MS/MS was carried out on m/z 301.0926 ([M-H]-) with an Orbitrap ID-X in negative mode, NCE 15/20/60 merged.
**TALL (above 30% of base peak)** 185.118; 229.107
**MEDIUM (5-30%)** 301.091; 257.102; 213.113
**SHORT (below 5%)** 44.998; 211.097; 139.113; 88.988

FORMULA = C13H18O8
SMILES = O=C(O)C(CCCCCCOC(=O)C(=O)O)C(=C)C(=O)O
